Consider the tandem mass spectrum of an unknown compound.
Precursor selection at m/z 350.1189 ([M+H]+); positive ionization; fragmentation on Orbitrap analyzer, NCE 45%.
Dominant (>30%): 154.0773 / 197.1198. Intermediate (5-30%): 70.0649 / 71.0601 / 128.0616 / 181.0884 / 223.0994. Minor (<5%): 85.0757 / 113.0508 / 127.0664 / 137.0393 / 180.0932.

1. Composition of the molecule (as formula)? C16H17ClFN5O
2. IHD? 10
3. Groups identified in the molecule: aniline nitrogen, urea, benzene ring, piperazine, pyrimidine, aryl fluoride, aryl chloride
4. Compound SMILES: Clc1ccccc1NC(=O)N1CCN(c2ncnc(C)c2F)CC1
